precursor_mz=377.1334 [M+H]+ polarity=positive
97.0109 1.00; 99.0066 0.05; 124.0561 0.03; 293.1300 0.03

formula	C19H21FN2O3S
fragments	293.1300 C15H18FN2O3+; 124.0561 C7H7FN+; 97.0109 C5H5S+
rdbe	10
groups	amide, lactam, methoxy, benzene ring, thiophene, aryl fluoride
smiles	COCCN(Cc1cccs1)C(=O)C1CC(=O)N(c2ccccc2F)C1
name	1-(2-fluorophenyl)-N-(2-methoxyethyl)-5-oxo-N-[(thiophen-2-yl)methyl]pyrrolidine-3-carboxamide
instrument	Bruker timsTOF Pro 2
collision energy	20/40/60 eV combined
ccs	185.5
